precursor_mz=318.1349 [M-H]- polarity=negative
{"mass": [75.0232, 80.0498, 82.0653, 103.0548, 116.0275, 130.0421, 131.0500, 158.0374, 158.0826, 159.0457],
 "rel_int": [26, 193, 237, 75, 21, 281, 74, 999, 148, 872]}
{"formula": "C17H21NO5", "fragments": "159.0457 C10H7O2-; 158.0826 C7H12NO3-; 158.0374 C10H6O2-; 131.0500 C9H7O-; 130.0421 C9H6O-; 103.0548 C8H7-; 82.0653 C5H8N-; 80.0498 C5H6N-", "groups": "carboxylic acid; amide; methoxy; benzene ring; pyrrolidine", "smiles": "COCC1(C(=O)O)CCCN1C(=O)Cc1ccc2c(c1)CCO2", "instrument": "Bruker timsTOF Pro 2", "collision_energy": "60 eV", "ccs": "179.5"}
